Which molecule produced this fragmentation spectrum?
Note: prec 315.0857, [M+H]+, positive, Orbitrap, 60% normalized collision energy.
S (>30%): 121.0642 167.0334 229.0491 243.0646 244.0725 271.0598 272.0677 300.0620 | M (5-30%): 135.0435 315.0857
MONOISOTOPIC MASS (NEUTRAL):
314.0790
Report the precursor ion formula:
C17H15O6+
Major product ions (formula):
300.0620 C16H12O6+; 272.0677 C15H12O5+; 271.0598 C15H11O5+; 243.0646 C14H11O4+; 167.0334 C8H7O4+
What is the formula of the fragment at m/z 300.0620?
C16H12O6+
Neutral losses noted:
CH3 (a methyl radical) to 300.0620
Which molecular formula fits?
C17H14O6
How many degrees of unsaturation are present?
11
State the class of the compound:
Flavonoids
Substructures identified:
phenol, methoxy, benzene ring
Inferred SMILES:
COc1ccc(-c2oc3cc(OC)cc(O)c3c(=O)c2O)cc1
Which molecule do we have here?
Kaempferol-7,4'-dimethyl ether
